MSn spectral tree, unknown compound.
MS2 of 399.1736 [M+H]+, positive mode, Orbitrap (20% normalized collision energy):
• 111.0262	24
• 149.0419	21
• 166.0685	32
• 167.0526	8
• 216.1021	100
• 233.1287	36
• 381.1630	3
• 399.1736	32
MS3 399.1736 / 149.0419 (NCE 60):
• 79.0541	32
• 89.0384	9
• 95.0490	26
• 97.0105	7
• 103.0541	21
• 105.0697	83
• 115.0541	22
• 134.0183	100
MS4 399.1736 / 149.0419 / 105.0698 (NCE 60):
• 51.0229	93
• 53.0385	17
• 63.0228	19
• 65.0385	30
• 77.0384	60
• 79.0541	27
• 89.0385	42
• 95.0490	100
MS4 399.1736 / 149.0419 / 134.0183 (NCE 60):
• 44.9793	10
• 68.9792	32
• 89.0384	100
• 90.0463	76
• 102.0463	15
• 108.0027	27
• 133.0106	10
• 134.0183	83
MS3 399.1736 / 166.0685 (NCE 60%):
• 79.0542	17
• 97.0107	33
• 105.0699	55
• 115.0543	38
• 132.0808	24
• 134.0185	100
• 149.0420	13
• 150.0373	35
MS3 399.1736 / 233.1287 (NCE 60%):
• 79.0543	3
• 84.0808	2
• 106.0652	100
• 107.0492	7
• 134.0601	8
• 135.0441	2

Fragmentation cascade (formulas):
C22H27N2O3S+, minus C13H18N2O3 gives C9H9S+, minus CS gives C8H9+
C22H27N2O3S+, minus C13H18N2O3 gives C9H9S+, minus CH3 gives C8H6S+
C22H27N2O3S+, minus C13H15NO3 gives C9H12NS+
C22H27N2O3S+, minus C9H10OS gives C13H17N2O2+
{"formula": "C22H26N2O3S", "smiles": "O1CCc2sccc2C1(C)CNC(=O)c1ccc(CN2CCCCC2=O)cc1"}
